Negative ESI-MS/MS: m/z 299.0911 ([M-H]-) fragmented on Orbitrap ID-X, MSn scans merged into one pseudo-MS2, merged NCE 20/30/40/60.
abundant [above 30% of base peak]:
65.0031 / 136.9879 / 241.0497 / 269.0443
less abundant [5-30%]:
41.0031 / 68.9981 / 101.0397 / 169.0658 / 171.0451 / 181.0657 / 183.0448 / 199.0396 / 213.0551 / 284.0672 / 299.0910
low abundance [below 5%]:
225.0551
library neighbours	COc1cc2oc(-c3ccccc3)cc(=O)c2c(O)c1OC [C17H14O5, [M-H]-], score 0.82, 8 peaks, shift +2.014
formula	C17H16O5
fragments	284.0672 C16H12O5-, 269.0443 C15H9O5-, 241.0497 C14H9O4-, 225.0551 C14H9O3-, 171.0451 C11H7O2-, 101.0397 C8H5-
neutral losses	CH3 (a methyl radical) to 284.0672
groups	ketone, phenol, methoxy, benzene ring
smiles	COc1cc(O)c(O)c(OC)c1C(=O)C=Cc1ccccc1
